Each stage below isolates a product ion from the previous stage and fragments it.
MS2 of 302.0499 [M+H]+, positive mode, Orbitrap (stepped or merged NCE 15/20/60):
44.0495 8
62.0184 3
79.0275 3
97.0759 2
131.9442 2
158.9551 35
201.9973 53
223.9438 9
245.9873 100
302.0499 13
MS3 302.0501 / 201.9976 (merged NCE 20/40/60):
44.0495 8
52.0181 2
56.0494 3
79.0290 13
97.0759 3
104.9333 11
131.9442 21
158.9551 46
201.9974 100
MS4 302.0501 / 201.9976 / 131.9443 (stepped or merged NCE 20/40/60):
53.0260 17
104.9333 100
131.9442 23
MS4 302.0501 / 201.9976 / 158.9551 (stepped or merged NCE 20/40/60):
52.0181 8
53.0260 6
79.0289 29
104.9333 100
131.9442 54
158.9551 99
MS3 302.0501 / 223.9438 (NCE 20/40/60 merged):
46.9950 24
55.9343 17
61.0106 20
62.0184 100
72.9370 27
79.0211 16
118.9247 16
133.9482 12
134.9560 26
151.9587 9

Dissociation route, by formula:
C11H17BrN3O2+, minus C5H8O2 gives C6H9BrN3+, minus C2H5N gives C4H4BrN2+
C11H17BrN3O2+, minus C4H14O gives C7H3BrN3O+
1. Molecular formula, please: C11H16BrN3O2
2. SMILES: CC(C)(C)OC(=O)N1CCn2cnc(Br)c2C1
